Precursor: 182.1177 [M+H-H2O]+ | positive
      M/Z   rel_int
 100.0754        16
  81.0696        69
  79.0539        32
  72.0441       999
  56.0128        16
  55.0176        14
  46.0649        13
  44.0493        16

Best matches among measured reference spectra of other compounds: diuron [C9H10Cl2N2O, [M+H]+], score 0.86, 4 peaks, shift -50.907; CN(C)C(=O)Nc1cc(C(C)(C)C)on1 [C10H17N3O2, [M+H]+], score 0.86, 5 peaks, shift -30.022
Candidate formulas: C10H17NO3 (+0.7 ppm)
Candidate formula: C10H17NO3
Deduce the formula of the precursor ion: C10H16NO2+
Which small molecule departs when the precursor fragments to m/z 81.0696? C4H7NO2
What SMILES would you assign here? CN(C)C(=O)C1CCC(C(=O)O)CC1
Name: 4-(dimethylcarbamoyl)cyclohexane-1-carboxylic acid
Which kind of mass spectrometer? Orbitrap ID-X
Energy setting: 60% (normalized)
